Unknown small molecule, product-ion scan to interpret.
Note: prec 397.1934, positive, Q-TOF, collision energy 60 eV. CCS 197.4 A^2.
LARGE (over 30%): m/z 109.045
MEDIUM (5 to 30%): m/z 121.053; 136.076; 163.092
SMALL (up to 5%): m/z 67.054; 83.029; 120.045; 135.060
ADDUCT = [M+H]+
NEUTRAL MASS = 396.1849
PRECURSOR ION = C23H26FN2O3+
FRAGMENTS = 163.092 C11H12F+, 121.053 C7H7NO+, 109.045 C7H6F+
DIAGNOSTIC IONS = 109.045 = fluorobenzyl
FORMULA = C23H25FN2O3
RDBE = 12
SMILES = C1CCC(C(=O)NC2CCN(c3ccccc3OC)C2=O)(c2ccc(F)cc2)C1
NAME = 1-(4-fluorophenyl)-N-[1-(2-methoxyphenyl)-2-oxopyrrolidin-3-yl]cyclopentane-1-carboxamide
